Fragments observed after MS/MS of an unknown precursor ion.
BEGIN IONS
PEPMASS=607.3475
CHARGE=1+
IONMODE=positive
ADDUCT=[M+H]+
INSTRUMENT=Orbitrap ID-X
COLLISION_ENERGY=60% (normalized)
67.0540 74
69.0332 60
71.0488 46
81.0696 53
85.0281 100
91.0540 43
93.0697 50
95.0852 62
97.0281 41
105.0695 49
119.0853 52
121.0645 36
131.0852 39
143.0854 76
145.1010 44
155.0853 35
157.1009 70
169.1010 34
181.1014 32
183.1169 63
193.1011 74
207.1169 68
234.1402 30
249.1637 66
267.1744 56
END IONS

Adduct [M+H]+ -> M = 607.3475 - 1.0073 = 606.3402 Da
Exam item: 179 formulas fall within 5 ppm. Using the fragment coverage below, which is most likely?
C27H43FN10O5 +0.1 ppm, 100%
C33H50O10 -0.3 ppm, 100%
C36H53Cl2FO2 -0.7 ppm, 100%
C28H47N8O5P -0.8 ppm, 100%
C29H47ClN8O4 -1.1 ppm, 100%
Tie-break: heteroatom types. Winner C33H50O10 (-0.3 ppm, RDBE 9); runner-up C27H43FN10O5 needs more element kinds.
Fragment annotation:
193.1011 C15H13+, loss of C18H38O10
157.1009 C12H13+, loss of C21H38O10
143.0854 C11H11+, loss of C22H40O10
85.0281 C4H5O2+, loss of C29H46O8
67.0540 C5H7+, loss of C28H44O10
Portions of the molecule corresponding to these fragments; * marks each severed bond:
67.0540 *CCC(=C)C*
State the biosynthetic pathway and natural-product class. Terpenoids / Steroids
Genus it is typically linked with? Helleborus
Hit: (1beta,3beta,9xi,11alpha,14xi)-1,3,11-Trihydroxyfurosta-5,20(22),25-trien-27-yl beta-D-glucopyranoside, C33H50O10, C=C(CCC1=C(C)C2C(CC3C4CC=C5CC(O)CC(O)C5(C)C4C(O)CC32C)O1)COC1OC(CO)C(O)C(O)C1O
Stereo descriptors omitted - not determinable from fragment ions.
